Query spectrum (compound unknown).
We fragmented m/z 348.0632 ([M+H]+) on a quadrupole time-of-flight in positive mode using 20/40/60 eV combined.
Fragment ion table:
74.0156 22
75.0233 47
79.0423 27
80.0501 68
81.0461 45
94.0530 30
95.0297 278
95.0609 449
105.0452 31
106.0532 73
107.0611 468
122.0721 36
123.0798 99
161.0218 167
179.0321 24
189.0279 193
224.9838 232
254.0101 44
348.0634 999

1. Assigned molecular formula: C13H12F3N3O3S
2. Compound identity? 3-{1-[4-(trifluoromethoxy)benzenesulfonyl]azetidin-3-yl}-1H-pyrazole
3. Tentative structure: c1cc(S(=O)(=O)N2CC(c3cc[nH]n3)C2)ccc1OC(F)(F)F
